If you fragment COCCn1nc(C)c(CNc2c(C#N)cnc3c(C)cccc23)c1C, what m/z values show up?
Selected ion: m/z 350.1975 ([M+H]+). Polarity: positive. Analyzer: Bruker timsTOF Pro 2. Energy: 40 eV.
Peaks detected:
196.0881 82 C12H10N3+; 195.0782 4; 181.0640 46; 167.1181 100 C9H15N2O+; 159.0925 4 C10H11N2+; 155.1180 47 C8H15N2O+; 135.0915 12 C8H11N2+; 123.0928 56 C7H11N2+; 109.0764 32 C6H9N2+; 97.0887 4; 97.0775 9 C5H9N2+; 96.0813 6
